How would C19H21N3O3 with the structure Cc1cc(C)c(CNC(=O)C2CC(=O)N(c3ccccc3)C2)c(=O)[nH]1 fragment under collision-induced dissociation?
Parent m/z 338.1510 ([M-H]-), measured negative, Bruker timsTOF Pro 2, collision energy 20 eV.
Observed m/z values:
338.151 | 16 = C19H20N3O3- / 203.083 | 100 = C11H11N2O2- / 122.061 | 9 = C7H8NO- / 98.025 | 89 = C4H4NO2-
